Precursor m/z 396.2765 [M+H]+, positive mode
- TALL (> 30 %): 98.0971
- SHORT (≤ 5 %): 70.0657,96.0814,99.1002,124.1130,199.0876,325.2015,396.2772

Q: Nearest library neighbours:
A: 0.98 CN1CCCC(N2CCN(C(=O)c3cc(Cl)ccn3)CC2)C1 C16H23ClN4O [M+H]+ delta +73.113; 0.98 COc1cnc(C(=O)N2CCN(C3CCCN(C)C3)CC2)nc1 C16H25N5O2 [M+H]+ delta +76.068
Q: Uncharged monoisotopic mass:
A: 395.2685
Q: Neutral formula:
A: C23H33N5O
Q: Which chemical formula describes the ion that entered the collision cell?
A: C23H34N5O+
Q: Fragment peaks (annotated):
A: 98.0971 C6H12N+, 70.0657 C4H8N+
Q: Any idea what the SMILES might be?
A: Cc1ccc(-c2cc(C(=O)NC3CCN(C4CCN(C)CC4)CC3)[nH]n2)cc1C
Q: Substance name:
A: 3-(3,4-dimethylphenyl)-N-{1'-methyl-[1,4'-bipiperidin]-4-yl}-1H-pyrazole-5-carboxamide
Q: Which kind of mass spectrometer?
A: Bruker timsTOF Pro 2
Q: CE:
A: 40 eV
Q: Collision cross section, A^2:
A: 211.3
